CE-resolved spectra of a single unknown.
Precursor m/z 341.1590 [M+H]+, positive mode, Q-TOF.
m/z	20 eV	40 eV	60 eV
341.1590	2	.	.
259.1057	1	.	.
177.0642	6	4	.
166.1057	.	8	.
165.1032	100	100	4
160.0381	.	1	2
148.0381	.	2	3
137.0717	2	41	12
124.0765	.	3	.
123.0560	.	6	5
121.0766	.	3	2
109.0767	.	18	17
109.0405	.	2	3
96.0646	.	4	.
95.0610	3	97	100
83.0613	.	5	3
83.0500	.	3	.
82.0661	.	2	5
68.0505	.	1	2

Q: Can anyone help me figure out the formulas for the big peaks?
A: 165.1032 C9H13N2O+; 137.0717 C7H9N2O+
Q: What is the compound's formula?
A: C16H19F3N4O
Q: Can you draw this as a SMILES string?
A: Cn1cc(C2OCCCC2NCc2ncccc2C(F)(F)F)cn1
